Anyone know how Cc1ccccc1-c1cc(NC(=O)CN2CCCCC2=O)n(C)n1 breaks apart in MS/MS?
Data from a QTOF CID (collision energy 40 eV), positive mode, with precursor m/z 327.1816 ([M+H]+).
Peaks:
strong (>30%): 112.076	188.119
medium (5-30%): 84.082	140.071
weak (<5%): 132.082	173.096
CCS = 183.9
